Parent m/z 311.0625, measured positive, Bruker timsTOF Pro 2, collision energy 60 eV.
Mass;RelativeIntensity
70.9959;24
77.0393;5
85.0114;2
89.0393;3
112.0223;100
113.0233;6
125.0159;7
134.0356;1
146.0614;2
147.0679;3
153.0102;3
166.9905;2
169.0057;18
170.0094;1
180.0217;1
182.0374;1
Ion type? [M+H]+
Formula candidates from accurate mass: C14H15ClN2O2S (+3.1 ppm), C12H8F6N2O (+3.7 ppm), C7H17F2N2O5PS (-3.7 ppm), C11H19Cl2F3S (+5.0 ppm), C8H15F4N2O2PS (+7.8 ppm); 84 CHNOPSFCl formulas within 10 ppm
What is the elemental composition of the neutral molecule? C14H15ClN2O2S
Major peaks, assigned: 169.0057 C8H6ClO2+, 125.0159 C7H6Cl+, 112.0223 C5H6NS+
Precursor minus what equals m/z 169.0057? C6H10N2S
Structure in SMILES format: c1(Cl)cccc(C(=O)O)c1CN(C)Cc1cnc(C)s1
